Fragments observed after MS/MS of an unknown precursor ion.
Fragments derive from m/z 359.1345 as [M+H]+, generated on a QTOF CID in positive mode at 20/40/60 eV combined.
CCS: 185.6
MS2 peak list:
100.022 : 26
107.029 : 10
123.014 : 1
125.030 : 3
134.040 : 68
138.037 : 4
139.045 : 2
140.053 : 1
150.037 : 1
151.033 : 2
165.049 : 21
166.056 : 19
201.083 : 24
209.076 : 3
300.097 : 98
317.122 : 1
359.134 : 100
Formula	C18H19FN4OS
Name	N-{1-[(5-cyano-2-fluorophenyl)methyl]-3-(4-methyl-1,3-thiazol-2-yl)pyrrolidin-3-yl}acetamide
Smiles	CC(=O)NC1(c2nc(C)cs2)CCN(Cc2cc(C#N)ccc2F)C1
